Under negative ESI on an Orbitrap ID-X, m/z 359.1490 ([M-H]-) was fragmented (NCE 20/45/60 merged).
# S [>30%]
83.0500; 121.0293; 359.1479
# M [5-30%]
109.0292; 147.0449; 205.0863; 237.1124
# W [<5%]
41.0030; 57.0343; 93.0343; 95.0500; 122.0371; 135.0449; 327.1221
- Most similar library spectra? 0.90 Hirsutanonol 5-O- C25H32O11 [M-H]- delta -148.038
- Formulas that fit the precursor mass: C12H27F2N4O2PS (+0.7 ppm), C20H24O6 (-2.8 ppm), C16H20F4N4O (-2.9 ppm), C14H28ClF2N2O2P (+4.9 ppm); 38 CHNOPSFCl formulas within 5 ppm
- What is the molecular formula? C20H24O6
- Which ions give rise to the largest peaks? 327.1221 C19H19O5-, 237.1124 C13H17O4-, 205.0863 C12H13O3-, 147.0449 C9H7O2-, 121.0293 C7H5O2-, 109.0292 C6H5O2-, 93.0343 C6H5O-, 83.0500 C5H7O-
- Which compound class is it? Phenylpropanoids and polyketides > Diarylheptanoids > Linear diarylheptanoids
- Putative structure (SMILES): Oc1ccc(CC(CCC(=O)CCc2ccc(O)c(O)c2)OC)cc1O
